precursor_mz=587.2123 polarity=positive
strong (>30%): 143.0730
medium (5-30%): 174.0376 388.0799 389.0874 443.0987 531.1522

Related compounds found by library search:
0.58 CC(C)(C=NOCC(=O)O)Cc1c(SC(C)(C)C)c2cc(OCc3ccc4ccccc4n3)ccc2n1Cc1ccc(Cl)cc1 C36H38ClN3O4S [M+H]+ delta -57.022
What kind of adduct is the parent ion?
[M+H]+
Formulas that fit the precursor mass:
C34H35ClN2O3S (-1.1 ppm), C36H36Cl2O3 (+1.5 ppm), C20H44Cl2N4O7S2 (+3.7 ppm); 354 CHNOPSFCl formulas within 5 ppm
Formula:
C34H35ClN2O3S
Annotated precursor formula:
C34H36ClN2O3S+
Functional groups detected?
carboxylic acid, thioether, benzene ring, pyridine, indole, aryl chloride
Inferred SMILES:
CC(C)(C)Sc1c(CC(C)(C)C(=O)O)n(Cc2ccc(Cl)cc2)c2ccc(OCc3ccc4ccccc4n3)cc12
Any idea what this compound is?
Quiflapon
Which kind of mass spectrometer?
Orbitrap ID-X
Energy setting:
30% (normalized)
